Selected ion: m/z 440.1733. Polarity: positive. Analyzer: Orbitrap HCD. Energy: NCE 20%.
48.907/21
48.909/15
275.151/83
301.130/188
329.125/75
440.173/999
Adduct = [M+H]+
Formula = C22H22FN5O4
Fragments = 329.125 C16H17N4O4+, 275.151 C14H19N4O2+
Smiles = CCCc1nc2c3cc(OC)c(OC)cc3n(CC(=O)Nc3ccc(F)cc3)c(=O)n2n1
